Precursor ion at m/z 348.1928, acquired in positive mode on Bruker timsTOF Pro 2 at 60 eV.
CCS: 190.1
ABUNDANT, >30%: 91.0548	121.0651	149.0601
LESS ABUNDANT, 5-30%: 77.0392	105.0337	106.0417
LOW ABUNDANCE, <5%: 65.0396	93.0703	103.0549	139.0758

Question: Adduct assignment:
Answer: [M+H]+
Question: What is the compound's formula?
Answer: C18H25N3O4
Question: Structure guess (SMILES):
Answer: COc1cc(C(=O)N2CCN(C3(C(N)=O)CCOC3)CC2)ccc1C
